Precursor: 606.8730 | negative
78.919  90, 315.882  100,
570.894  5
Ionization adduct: [M+Cl]-
Which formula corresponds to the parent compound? C16H8Br2F6N6O
Identify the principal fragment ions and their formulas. 570.894 C16H7Br2F6N6O-; 315.882 C7H4Br2N5-; 78.919 Br-
Informative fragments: 78.919 = bromide
Substructure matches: urea, benzene ring, trifluoromethyl, aryl bromide
Putative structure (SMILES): N(C(=O)Nc1cc(C(F)(F)F)cc(C(F)(F)F)c1)c1c(Br)cc(Br)cc1-c1nn[nH]n1
Instrument: Orbitrap ID-X, MSn scans merged into one pseudo-MS2
CE: NCE 15/20/40/60 merged
